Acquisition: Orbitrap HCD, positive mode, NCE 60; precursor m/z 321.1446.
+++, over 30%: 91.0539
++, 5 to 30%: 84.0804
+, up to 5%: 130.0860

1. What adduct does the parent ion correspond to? [M+H]+
2. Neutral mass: 320.1372
3. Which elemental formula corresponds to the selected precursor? C16H21N2O5+
4. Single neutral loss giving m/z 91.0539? C9H14N2O5
5. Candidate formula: C16H20N2O5
6. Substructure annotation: carboxylic acid; amide; carbamate; benzene ring; pyrrolidine
7. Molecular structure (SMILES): CC1(C(=O)O)CCCN1C(=O)CNC(=O)OCc1ccccc1
